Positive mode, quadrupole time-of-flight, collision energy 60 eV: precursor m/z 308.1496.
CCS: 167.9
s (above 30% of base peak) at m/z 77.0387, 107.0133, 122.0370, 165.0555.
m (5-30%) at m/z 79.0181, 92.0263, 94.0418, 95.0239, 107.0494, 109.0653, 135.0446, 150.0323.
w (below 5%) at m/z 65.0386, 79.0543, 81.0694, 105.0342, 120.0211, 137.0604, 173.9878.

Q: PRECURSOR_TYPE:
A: [M+H]+
Q: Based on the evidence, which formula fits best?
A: C16H21NO5
Q: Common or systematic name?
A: 1-(2,4-dimethoxybenzamido)cyclohexane-1-carboxylic acid
Q: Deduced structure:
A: COc1ccc(C(=O)NC2(C(=O)O)CCCCC2)c(OC)c1
